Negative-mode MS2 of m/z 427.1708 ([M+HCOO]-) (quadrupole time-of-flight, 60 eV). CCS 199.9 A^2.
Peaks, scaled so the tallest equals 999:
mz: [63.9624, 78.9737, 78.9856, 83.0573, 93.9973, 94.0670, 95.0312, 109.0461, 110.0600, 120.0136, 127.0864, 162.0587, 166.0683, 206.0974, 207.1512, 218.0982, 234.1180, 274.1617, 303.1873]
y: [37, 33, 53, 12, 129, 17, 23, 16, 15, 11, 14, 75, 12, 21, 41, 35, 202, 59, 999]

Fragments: 303.1873 C18H24FN2O-, 274.1617 C17H21FNO-, 162.0587 C6H12NO2S-, 93.9973 CH4NO2S-, 78.9856 CH3O2S-
Formula: C19H27FN2O3S
Rdbe: 7
Groups: amide, sulfonamide, benzene ring, piperidine, aryl fluoride
Smiles: CS(=O)(=O)N1CCCC(C(=O)NC(c2ccc(F)cc2)C2CCCC2)C1
Name: N-[cyclopentyl(4-fluorophenyl)methyl]-1-methanesulfonylpiperidine-3-carboxamide
